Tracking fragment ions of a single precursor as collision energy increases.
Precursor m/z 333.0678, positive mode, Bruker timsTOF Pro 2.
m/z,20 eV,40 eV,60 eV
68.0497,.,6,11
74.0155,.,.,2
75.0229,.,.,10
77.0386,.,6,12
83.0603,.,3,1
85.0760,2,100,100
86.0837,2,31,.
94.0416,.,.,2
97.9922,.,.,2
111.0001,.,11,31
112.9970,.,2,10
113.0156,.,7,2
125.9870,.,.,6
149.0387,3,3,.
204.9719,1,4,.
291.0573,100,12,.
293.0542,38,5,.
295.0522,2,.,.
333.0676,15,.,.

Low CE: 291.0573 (C11H16ClN2O3S+) most intense. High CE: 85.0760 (C4H9N2+) most intense.
- Ionized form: [M+H]+
- Annotated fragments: 291.0573 C11H16ClN2O3S+; 111.0001 C6H4Cl+; 86.0837 C4H10N2+; 85.0760 C4H9N2+; 77.0386 C6H5+; 75.0229 C6H3+; 68.0497 C4H6N+
- Determine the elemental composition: C13H17ClN2O4S
- 2D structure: COc1ccc(Cl)cc1S(=O)(=O)N1CCN(C(C)=O)CC1
